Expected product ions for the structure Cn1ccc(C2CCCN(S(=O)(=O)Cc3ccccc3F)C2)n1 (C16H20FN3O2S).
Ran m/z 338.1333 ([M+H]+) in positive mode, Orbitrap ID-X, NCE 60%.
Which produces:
+++ (30-100%): 109.044 [C7H6F+]
++ (5-30%): 95.060 [C5H7N2+] 164.118 [C9H14N3+] 206.096
+ (0-5%): 151.032 160.087 179.085 207.104 233.108 245.107 265.080
